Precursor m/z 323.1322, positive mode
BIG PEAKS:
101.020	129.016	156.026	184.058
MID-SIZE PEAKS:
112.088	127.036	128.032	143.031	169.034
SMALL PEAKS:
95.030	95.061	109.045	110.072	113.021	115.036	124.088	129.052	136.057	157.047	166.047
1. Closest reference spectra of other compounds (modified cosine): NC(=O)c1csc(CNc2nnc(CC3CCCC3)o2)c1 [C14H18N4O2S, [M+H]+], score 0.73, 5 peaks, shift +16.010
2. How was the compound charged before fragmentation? [M+H]+
3. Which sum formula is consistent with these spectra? C15H16F2N4O2
4. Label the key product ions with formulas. 184.058 C9H8F2NO+; 156.026 C7H4F2NO+; 129.016 C6H3F2O+; 112.088 C5H10N3+; 101.020 C5H3F2+
5. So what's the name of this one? 2-(6,7-difluoro-3,4-dihydro-2H-1,4-benzoxazin-4-yl)-N-(1,3-dimethyl-1H-pyrazol-5-yl)acetamide
6. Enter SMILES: Cc1cc(NC(=O)CN2CCOc3cc(F)c(F)cc32)n(C)n1
7. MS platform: Bruker timsTOF Pro 2
8. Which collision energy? 60 eV
9. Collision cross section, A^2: 173.5
